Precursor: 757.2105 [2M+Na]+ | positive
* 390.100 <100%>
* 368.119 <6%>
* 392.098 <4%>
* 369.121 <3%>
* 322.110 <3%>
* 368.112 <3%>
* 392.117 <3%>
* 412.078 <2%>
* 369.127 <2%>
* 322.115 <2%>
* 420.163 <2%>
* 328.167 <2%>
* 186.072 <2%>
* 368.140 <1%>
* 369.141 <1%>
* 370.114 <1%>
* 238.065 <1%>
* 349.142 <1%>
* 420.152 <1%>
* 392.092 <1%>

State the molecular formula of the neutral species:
C17H21NO6S
Predicted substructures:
carboxylic acid; amide; sulfone; benzene ring; morpholine
Proposed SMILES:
O=C(O)C1CN(C(=O)CCS(=O)(=O)c2ccc3c(c2)CCC3)CCO1
Instrument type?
Bruker timsTOF Pro 2
Energy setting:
40 eV
CCS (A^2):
261.5
